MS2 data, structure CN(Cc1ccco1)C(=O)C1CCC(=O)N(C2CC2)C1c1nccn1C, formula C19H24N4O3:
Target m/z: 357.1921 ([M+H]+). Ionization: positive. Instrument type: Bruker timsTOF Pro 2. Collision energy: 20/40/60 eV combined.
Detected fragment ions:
-----
81.0337 (1.00) "C5H5O+"
83.0605 (0.12) "C4H7N2+"
95.0606 (0.15) "C5H7N2+"
121.0756 (0.09) "C7H9N2+"
133.0766 (0.47) "C8H9N2+"
135.0561 (0.05) "C7H7N2O+"
135.0923 (0.08) "C8H11N2+"
150.1033 (0.22) "C8H12N3+"
161.0719 (0.40) "C9H9N2O+"
163.0868 (0.10) "C9H11N2O+"
189.0668 (0.34) "C10H9N2O2+"
202.1345 (0.06) "C12H16N3+"
204.1138 (0.10) "C11H14N3O+"
218.1287 (0.08) "C12H16N3O+"
220.1091 (0.05) "C11H14N3O2+"
246.1244 (0.83) "C13H16N3O2+"
300.1349 (0.33) "C16H18N3O3+"
314.1503 (0.07) "C17H20N3O3+"
357.1930 (0.95) "C19H25N4O3+"
-----
CCS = 178.9
